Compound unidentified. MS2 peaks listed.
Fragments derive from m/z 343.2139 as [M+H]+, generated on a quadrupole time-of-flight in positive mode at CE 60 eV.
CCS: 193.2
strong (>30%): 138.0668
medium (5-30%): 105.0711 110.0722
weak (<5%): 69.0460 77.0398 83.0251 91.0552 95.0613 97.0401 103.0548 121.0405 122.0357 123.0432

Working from [M+H]+: M = 343.2139 - 1.0073 = 342.2066 Da.
formula_candidates=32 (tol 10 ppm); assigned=C19H26N4O2; error=+3.1 ppm; rdbe=9
Consistent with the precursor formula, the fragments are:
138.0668 C6H8N3O+, loss of C13H19NO
110.0722 C5H8N3+, loss of C14H19NO2
105.0711 C8H9+, loss of C11H18N4O2
95.0613 C5H7N2+, loss of C14H20N2O2
Fragmentation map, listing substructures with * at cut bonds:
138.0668 *C(=O)Nc1cc(C)nn1C
110.0722 *Nc1cc(C)nn1C
95.0613 *c1cc(C)nn1C
Best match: CCC(NC(=O)C(=O)Nc1cc(C)nn1C)C(C)(C)c1ccccc1 [C19H26N4O2]
Isomers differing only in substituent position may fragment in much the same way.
